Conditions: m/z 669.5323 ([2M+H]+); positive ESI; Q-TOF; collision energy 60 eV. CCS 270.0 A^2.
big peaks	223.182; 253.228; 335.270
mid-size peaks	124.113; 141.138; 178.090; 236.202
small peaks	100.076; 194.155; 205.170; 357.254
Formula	C20H34N2O2
Precursor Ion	C40H69N4O4+
Groups	amide, pyrrolidine
Name	N-[2-(4,4-dimethylpentanoyl)-octahydro-1H-isoindol-5-yl]cyclobutanecarboxamide
Smiles	CC(C)(C)CCC(=O)N1CC2CCC(NC(=O)C3CCC3)CC2C1
